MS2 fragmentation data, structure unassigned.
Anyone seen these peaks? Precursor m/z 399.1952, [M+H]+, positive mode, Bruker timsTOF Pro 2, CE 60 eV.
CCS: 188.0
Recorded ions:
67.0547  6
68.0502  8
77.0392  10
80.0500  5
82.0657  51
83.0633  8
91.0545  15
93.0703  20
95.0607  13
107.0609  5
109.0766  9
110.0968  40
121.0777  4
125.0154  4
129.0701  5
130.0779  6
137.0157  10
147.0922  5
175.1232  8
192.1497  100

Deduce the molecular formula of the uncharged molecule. C22H27ClN4O. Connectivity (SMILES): Cn1nccc1C1CC2CCC(C1)N2C(=O)NCC1(c2ccc(Cl)cc2)CC1.
